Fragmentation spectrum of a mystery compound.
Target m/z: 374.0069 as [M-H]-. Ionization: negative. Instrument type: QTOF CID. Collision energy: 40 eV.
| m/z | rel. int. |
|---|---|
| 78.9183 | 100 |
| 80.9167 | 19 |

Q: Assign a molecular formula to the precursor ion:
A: C14H17BrNO4S-
Q: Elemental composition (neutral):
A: C14H18BrNO4S
Q: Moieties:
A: carboxylic acid; sulfonamide; benzene ring; piperidine; aryl bromide
Q: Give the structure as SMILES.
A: Cc1ccc(Br)c(S(=O)(=O)N2CCCC(CC(=O)O)C2)c1
